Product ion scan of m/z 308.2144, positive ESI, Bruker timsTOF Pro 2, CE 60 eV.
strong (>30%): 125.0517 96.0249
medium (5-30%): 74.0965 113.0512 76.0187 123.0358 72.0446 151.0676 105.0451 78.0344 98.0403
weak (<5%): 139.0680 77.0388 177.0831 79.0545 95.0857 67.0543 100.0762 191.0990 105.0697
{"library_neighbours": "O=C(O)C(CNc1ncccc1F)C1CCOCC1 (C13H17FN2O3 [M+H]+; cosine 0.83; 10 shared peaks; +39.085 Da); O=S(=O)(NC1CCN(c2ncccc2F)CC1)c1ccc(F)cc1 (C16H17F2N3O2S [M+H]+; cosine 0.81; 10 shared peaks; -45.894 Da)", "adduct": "[M+H]+", "candidate_formulas": "C16H31ClFNO (-2.3 ppm), C9H25N9O3 (-3.0 ppm), C17H26FN3O (+3.7 ppm), C20H25N3 (+7.4 ppm), C12H29N5O2S (+9.5 ppm); 12 CHNOPSFCl formulas within 10 ppm", "formula": "C17H26FN3O", "smiles": "CCN(CC)C(=O)CCC1CCN(c2ncccc2F)CC1"}
